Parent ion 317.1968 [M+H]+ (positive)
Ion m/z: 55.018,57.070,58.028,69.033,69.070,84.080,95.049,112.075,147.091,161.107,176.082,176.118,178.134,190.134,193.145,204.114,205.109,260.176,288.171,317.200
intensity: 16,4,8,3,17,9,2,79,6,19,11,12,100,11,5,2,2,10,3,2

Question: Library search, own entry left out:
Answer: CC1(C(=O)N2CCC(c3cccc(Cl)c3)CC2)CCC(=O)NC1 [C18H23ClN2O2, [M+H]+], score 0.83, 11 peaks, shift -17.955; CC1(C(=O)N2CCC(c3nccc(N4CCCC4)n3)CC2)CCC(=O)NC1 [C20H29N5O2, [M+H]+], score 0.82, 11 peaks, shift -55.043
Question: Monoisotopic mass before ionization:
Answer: 316.1899
Question: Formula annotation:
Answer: C17H24N4O2
Question: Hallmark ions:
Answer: 84.080 = tetrahydropyridinium (piperidine type)
Question: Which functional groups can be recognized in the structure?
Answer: amide, lactam, piperidine, pyrimidine
Question: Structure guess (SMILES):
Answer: Cc1ccnc(C2CCN(C(=O)C3(C)CCC(=O)NC3)CC2)n1
Question: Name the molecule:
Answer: 5-methyl-5-[4-(4-methylpyrimidin-2-yl)piperidine-1-carbonyl]piperidin-2-one
Question: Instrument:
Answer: Orbitrap ID-X
Question: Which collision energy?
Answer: NCE 45%
